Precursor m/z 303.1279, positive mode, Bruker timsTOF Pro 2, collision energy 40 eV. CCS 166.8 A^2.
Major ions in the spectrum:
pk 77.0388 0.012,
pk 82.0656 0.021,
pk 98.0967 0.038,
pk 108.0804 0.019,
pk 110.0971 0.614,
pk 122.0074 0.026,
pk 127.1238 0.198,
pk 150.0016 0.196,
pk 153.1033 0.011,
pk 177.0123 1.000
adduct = [M+H]+
formula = C15H18N4OS
smiles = O=C(c1c[nH]nc1-c1ccsc1)N1CCC2(CCCN2)C1
name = 7-[3-(thiophen-3-yl)-1H-pyrazole-4-carbonyl]-1,7-diazaspiro[4.4]nonane
